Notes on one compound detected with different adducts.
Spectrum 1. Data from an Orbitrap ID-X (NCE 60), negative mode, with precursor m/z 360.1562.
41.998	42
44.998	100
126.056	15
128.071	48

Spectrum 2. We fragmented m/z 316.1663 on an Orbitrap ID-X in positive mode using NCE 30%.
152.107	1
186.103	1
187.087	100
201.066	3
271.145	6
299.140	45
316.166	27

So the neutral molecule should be 315.1580 from 360.1562 as [M+HCOO]-, 315.1590 from 316.1663 as [M+H]+.
Question: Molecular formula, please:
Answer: C17H21N3O3
Question: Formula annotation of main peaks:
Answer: from the [M+HCOO]- precursor, 128.071 C6H10NO2-; 126.056 C6H8NO2-; 41.998 CNO-
Question: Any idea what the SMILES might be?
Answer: COc1ccc2ccc(NCC3(C(N)=O)CCOCC3)nc2c1
